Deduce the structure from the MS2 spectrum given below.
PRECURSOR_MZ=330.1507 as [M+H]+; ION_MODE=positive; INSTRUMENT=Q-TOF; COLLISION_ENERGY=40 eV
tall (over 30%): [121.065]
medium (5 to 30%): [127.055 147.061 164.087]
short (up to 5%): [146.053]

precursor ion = C19H21FNO3+
fragments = 164.087 C10H11FN+, 147.061 C10H8F+
formula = C19H20FNO3
smiles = COc1ccc(CC(=O)N2CC(O)CC2c2ccc(F)cc2)cc1
